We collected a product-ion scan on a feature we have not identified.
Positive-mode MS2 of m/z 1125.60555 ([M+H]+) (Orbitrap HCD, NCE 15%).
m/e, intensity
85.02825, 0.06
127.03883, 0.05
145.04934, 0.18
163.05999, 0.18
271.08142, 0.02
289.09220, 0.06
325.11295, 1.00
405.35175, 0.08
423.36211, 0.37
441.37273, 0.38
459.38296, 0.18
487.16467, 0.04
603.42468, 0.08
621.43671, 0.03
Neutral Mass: 1124.5979
Fragments: 603.42468 C36H59O7+, 163.05999 C6H11O5+, 145.04934 C6H9O4+
Formula: C54H92O24
Np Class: Terpenoids / Triterpenoids / Cucurbitane triterpenoids
Smiles: CC(CCC(OC1OC(COC2OC(CO)C(O)C(O)C2O)C(O)C(O)C1OC1OC(CO)C(O)C(O)C1O)C(C)(C)O)C1CCC2(C)C3CC=C4C(CCC(OC5OC(CO)C(O)C(O)C5O)C4(C)C)C3(C)C(O)CC12C
Name: Siamenoside I
Reported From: Siraitia siamensis, Siraitia grosvenorii
